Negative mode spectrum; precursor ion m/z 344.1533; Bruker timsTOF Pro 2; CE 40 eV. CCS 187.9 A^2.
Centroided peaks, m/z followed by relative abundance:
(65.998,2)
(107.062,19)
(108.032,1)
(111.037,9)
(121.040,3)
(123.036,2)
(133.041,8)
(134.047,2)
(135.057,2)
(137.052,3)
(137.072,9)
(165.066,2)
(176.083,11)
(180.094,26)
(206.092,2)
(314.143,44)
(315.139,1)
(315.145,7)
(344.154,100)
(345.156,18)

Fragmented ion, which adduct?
[M-H]-
Candidate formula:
C17H20FN5O2
Resolved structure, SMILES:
O1CCC(c2n[nH]cc2C(=O)N2CCN(c3ccc(F)cn3)CC2)C1
Molecule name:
1-(5-fluoropyridin-2-yl)-4-[3-(oxolan-3-yl)-1H-pyrazole-4-carbonyl]piperazine
